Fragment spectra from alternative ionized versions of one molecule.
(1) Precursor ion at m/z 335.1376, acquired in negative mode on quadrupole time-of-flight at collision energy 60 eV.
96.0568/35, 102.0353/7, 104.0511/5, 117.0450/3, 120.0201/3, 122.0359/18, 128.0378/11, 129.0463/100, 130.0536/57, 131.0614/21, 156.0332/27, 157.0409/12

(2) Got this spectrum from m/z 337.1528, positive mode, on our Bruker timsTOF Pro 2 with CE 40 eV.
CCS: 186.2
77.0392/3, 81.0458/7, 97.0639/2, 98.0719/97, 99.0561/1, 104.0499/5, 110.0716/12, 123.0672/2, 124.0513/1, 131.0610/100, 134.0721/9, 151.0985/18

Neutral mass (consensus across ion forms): 336.1449 from 335.1376 as [M-H]-, 336.1455 from 337.1528 as [M+H]+
Formula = C16H16N8O
Fragments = from the [M+H]+ precursor, 151.0985 C7H11N4+; 134.0721 C7H8N3+; 110.0716 C5H8N3+; 98.0719 C4H8N3+; 81.0458 C4H5N2+
Smiles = Cc1cc(NC(=O)Cc2ccc(-n3cnnn3)cc2)n(CCC#N)n1
Name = N-[1-(2-cyanoethyl)-3-methyl-1H-pyrazol-5-yl]-2-[4-(1H-1,2,3,4-tetrazol-1-yl)phenyl]acetamide
